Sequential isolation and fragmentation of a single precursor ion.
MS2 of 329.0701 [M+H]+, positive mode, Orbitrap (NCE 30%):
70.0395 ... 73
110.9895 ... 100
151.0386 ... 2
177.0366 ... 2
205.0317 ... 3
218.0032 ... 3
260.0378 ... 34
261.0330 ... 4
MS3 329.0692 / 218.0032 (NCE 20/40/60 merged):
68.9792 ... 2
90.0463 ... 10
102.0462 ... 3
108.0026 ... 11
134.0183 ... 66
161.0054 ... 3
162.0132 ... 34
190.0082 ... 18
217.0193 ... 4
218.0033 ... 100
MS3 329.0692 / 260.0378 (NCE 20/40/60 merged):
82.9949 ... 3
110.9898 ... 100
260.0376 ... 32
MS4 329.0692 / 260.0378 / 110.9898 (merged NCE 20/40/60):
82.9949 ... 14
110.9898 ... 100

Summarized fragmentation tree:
C15H13N4O3S+, minus C4H7N4 gives C11H6O3S+
C15H13N4O3S+, minus C2H3N3 gives C13H10NO3S+, minus C8H7NO2 gives C5H3OS+
formula	C15H12N4O3S
smiles	COc1cc(C=Nn2cnnc2)ccc1OC(=O)c1cccs1
